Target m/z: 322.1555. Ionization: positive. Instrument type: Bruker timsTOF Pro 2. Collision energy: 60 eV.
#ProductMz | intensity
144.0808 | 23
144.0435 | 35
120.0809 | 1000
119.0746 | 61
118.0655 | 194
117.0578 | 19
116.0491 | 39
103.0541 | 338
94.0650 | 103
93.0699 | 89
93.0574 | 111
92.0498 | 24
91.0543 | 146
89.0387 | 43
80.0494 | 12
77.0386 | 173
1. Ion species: [M+H]+
2. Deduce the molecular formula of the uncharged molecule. C19H19N3O2
3. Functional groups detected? amide, benzene ring, indole
4. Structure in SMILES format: CC(=O)Nc1cccc(C(C)NC(=O)c2cc3ccccc3[nH]2)c1
